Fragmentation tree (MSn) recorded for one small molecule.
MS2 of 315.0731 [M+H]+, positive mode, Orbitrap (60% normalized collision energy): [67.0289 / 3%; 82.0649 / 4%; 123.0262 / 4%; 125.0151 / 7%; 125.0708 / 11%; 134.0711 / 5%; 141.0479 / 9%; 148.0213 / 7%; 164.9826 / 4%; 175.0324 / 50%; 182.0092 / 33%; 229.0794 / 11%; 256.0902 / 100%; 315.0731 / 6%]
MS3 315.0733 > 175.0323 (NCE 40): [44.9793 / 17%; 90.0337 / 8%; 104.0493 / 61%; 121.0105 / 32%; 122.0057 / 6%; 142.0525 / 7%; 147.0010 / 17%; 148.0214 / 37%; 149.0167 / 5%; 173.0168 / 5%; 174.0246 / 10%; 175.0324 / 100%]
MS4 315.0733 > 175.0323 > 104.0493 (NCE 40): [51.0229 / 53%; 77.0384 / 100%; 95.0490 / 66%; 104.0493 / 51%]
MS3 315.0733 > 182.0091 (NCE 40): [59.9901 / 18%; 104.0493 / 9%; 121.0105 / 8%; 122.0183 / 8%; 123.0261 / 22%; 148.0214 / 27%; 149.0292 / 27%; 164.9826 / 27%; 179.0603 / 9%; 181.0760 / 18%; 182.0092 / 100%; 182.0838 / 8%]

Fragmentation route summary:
C15H15N4S2+ -(C6H8N2S)-> C9H7N2S+
- Formula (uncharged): C15H14N4S2
- Annotated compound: 4-[(4,6-dimethyl-2-pyrimidinyl)sulfanyl]-6,7-dihydro-5H-cyclopenta[4,5]thieno[2,3-d]pyrimidine
- Inferred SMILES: Cc1cc(C)nc(Sc2ncnc3sc4c(c23)CCC4)n1
